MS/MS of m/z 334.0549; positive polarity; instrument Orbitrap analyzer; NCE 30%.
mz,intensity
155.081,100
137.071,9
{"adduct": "[M+H-H2O]+", "neutral_mass": "351.0582", "formula": "C15H18BrN3O2", "rdbe": "8", "smiles": "CCCc1cc(C(=O)NCC(O)c2cccc(Br)c2)n[nH]1"}
